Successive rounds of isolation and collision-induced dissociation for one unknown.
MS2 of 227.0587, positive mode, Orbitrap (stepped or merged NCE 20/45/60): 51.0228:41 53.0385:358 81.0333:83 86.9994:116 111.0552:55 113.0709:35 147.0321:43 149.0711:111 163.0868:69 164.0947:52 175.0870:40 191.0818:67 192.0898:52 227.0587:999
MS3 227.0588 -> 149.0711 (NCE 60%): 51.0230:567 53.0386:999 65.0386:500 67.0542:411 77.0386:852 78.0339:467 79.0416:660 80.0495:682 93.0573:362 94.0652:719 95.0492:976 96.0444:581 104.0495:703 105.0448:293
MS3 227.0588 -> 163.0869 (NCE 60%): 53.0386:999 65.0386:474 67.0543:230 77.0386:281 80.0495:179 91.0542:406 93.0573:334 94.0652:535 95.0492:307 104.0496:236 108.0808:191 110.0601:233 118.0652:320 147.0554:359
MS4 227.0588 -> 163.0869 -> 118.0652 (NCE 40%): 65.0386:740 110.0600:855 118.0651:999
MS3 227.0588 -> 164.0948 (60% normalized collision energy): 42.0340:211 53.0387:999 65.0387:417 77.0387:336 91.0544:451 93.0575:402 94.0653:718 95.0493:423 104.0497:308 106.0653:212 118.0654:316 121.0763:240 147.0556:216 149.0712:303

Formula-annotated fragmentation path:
C10H12ClN2O2+ -(C2H3ClO)-> C8H9N2O+
C10H12ClN2O2+ -(CHClO)-> C9H11N2O+ -(CH3NO)-> C8H8N+
C10H12ClN2O2+ -(CClO)-> C9H12N2O+
Fragmented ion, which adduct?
[M+H]+
What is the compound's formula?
C10H11ClN2O2
Predicted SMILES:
Cc1c(C)n2c(CCl)c(C)c(=O)n2c1=O
Which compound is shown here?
Monochlorobimane
